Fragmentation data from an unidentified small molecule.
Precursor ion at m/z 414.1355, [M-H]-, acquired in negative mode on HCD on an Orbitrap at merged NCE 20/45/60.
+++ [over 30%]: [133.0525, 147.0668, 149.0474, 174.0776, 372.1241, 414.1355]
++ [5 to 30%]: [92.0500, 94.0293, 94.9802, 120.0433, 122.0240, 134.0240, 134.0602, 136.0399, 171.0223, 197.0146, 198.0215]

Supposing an [M-H]- ion, M works out to 414.1355 + 1.0073 = 415.1428 Da.
How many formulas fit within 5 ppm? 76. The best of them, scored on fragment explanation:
C18H21N7O3S +0.3 ppm, 100%
C17H23ClFN5O4 +1.2 ppm, 92%
C16H23FN5O5P +1.7 ppm, 98%
C14H25F3N5O2PS +2.2 ppm, 96%
C15H22FN7O4S -2.5 ppm, 98%
Formula C18H21N7O3S matches the most product ion signal (+0.3 ppm, 12 rings plus double bonds).
Main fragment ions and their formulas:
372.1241 C16H18N7O2S-, loss of ketene (C2H2O)
171.0223 C6H7N2O2S-, loss of C12H13N5O
147.0668 C7H7N4-, loss of C11H13N3O3S
134.0602 C8H8NO-, loss of C10H12N6O2S
120.0433 C5H4N4-, loss of C13H16N3O3S
92.0500 C6H6N-, loss of C12H14N6O3S
Identity: N-{4-[(4-{3-METHYL-[1,2,4]TRIAZOLO[4,3-B]PYRIDAZIN-7-YL}PIPERAZIN-1-YL)SULFONYL]PHENYL}ACETAMIDE, C18H21N7O3S, structure CC(=O)Nc1ccc(S(=O)(=O)N2CCN(c3cnn4c(C)nnc4c3)CC2)cc1.
